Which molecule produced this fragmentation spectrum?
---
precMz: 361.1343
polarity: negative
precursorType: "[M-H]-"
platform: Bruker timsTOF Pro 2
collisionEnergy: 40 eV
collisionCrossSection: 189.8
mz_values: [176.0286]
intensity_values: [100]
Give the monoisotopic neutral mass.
362.1413
Elemental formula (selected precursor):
C17H21N4O3S-
Fragmentation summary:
176.0286 C8H6N3S-
Peak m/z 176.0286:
C8H6N3S-
Precursor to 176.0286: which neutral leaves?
C9H15NO3
Top-ranked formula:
C17H22N4O3S
Rings/DBs:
9
List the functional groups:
ester, methoxy, urea, benzene ring
Elucidated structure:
CCC(CC)(CC(=O)OC)NC(=O)Nc1nc(-c2ccccc2)ns1
Identity:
methyl 3-ethyl-3-{[(3-phenyl-1,2,4-thiadiazol-5-yl)carbamoyl]amino}pentanoate
